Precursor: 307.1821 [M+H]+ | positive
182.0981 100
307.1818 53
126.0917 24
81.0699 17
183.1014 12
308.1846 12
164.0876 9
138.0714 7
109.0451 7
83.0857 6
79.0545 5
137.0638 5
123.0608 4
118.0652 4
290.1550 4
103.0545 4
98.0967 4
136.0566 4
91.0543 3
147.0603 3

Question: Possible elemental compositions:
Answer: C10H23FN8S (-0.7 ppm), C17H23FN2O2 (+1.5 ppm), C7H21F3N8O2 (+2.8 ppm), C12H26N4O3S (+7.4 ppm), C14H27FN2O2S (-9.5 ppm); 17 CHNOPSFCl formulas within 10 ppm
Question: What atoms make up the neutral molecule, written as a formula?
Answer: C17H23FN2O2
Question: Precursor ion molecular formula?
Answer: C17H24FN2O2+
Question: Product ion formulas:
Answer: 182.0981 C10H13FNO+; 164.0876 C10H11FN+; 138.0714 C8H9FN+; 126.0917 C7H12NO+; 81.0699 C6H9+
Question: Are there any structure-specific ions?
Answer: 109.0451 = fluorobenzyl
Question: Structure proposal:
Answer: NC1CCCC(C(=O)N2CCOC(c3ccccc3F)C2)C1
Question: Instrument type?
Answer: Bruker timsTOF Pro 2
Question: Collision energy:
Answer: 20/40/60 eV combined
Question: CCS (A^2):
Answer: 175.0
